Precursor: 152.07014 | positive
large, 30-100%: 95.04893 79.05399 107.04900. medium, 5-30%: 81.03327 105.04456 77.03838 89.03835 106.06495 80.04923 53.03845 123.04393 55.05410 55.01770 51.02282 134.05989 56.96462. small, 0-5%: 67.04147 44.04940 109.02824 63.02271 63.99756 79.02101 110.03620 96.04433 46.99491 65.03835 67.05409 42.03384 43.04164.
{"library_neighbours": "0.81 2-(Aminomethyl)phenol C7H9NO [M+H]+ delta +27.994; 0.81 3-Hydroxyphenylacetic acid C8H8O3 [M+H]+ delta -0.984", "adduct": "[M+H-H2O]+", "neutral_mass": "169.0739", "candidate_formulas": "C6H13F2NS (-1.5 ppm), C8H11NO3 (-2.8 ppm)", "formula": "C8H11NO3", "fragments": "123.04393 C7H7O2+, 107.04900 C7H7O+, 106.06495 C7H8N+, 95.04893 C6H7O+, 89.03835 C7H5+, 81.03327 C5H5O+, 79.05399 C6H7+, 77.03838 C6H5+", "class": "Phenols / Benzenediols", "np_class": "Alkaloids / Tyrosine alkaloids / Phenylethylamines", "smiles": "c1cc(O)c(O)cc1C(O)CN", "name": "norepinephrine", "reported_from": "Vicia faba, Portulaca oleracea, among others", "instrument": "Orbitrap ID-X", "collision_energy": "NCE 60%"}
